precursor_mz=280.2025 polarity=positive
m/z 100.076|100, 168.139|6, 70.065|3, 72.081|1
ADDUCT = [M+H]+
FORMULA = C15H25N3O2
PRECURSOR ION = C15H26N3O2+
FRAGMENTS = 168.139 C10H18NO+, 100.076 C5H10NO+
DIAGNOSTIC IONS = 100.076 = methylene-morpholinium
SMILES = CC(C)c1nnc(CN2CCOCC2CC2CCC2)o1
INSTRUMENT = Bruker timsTOF Pro 2
COLLISION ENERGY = 40 eV
CCS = 172.1
